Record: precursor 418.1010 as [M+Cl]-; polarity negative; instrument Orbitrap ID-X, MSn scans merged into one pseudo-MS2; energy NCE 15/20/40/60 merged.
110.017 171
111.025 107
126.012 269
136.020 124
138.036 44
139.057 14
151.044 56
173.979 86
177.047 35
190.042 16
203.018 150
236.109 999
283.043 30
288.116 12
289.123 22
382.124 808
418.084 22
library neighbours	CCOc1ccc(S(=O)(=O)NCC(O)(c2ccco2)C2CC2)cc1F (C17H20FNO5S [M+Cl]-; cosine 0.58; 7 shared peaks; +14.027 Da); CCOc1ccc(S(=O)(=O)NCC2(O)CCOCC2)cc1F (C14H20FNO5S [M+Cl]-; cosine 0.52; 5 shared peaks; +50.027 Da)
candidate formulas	C17H22FN3O4S (+0.2 ppm), C13H21N9OS2 (+1.4 ppm), C28H17NO (+1.5 ppm); 59 CHNOPSFCl formulas within 5 ppm
formula	C17H22FN3O4S
smiles	C1(Cn2cc(NS(=O)(=O)c3ccc(OCC)c(F)c3)cn2)CCOCC1
